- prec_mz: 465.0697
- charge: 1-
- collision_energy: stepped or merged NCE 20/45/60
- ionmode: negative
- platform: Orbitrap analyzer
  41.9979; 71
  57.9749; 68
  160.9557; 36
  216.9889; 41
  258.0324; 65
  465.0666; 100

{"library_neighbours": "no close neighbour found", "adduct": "[M-H]-", "formula": "C22H18N4O4S2", "fragments": "41.9979 CNO-", "smiles": "COC(=O)Nc1sc(-c2nc(-c3ccccc3)c(NC(=O)OC)s2)nc1-c1ccccc1"}
